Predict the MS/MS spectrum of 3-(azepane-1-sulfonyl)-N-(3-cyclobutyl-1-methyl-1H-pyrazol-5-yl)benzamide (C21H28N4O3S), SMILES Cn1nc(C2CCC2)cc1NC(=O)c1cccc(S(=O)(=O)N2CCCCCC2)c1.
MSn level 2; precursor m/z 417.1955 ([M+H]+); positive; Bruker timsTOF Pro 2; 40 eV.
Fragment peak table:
# m/z  intensité  attribution
389.1647  999  C19H25N4O3S+
417.1958  899  C21H29N4O3S+
266.0854  519  C13H16NO3S+
105.0338  195  C7H5O+
168.9961  172  C7H5O3S+
98.0966  140  C6H12N+
190.1236  121
363.1493  112  C17H23N4O3S+
